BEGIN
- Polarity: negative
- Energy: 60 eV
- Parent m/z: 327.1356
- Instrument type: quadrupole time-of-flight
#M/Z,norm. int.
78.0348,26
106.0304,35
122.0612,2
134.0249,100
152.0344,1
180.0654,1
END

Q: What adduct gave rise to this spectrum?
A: [M-H]-
Q: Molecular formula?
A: C18H20N2O4
Q: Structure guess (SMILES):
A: c1cc(OC)ccc1NC(=O)C1CCCN1C(=O)c1ccoc1C
